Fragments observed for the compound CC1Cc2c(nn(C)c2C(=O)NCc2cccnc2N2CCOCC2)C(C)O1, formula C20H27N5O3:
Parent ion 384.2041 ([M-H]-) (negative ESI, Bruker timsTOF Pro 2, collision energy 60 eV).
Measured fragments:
'94.0291','100'  '121.0776','61'(C7H9N2-)  '149.0344','40'(C7H5N2O2-)  '135.0543','26'  '121.0834','13'  '94.0659','13'(C6H8N-)  '107.0597','13'  '124.0201','4'
CCS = 198.4
